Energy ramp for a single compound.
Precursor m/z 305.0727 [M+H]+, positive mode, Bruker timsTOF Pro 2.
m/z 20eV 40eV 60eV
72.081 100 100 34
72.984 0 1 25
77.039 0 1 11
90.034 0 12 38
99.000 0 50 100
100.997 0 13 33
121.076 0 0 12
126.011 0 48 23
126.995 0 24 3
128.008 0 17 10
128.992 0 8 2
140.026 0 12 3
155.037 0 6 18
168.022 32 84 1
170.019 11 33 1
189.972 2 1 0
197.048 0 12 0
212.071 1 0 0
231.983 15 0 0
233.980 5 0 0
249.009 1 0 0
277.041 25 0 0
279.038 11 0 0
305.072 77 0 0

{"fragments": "277.041 C10H14ClN2O3S+, 231.983 C8H7ClNO3S+, 168.022 C8H7ClNO+, 140.026 C7H7ClN+, 126.011 C6H5ClN+, 90.034 C6H4N+, 77.039 C6H5+, 72.081 C4H10N+", "formula": "C12H17ClN2O3S", "smiles": "CCN(CC)S(=O)(=O)c1cc(NC(C)=O)ccc1Cl", "name": "N-[4-chloro-3-(diethylsulfamoyl)phenyl]acetamide"}
